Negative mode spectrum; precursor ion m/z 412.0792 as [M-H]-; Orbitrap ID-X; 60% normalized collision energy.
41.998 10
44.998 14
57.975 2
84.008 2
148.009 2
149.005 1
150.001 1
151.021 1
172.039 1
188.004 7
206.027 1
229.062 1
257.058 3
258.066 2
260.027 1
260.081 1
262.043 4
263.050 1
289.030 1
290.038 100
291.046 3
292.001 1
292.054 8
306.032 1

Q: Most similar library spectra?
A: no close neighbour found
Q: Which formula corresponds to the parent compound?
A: C20H19N3O3S2
Q: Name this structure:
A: 4-(benzo[d]thiazol-5-ylamino)-6-(tert-butylsulfonyl)quinolin-7-ol
Q: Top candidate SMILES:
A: CC(C)(C)S(=O)(=O)c1cc2c(Nc3ccc4scnc4c3)ccnc2cc1O
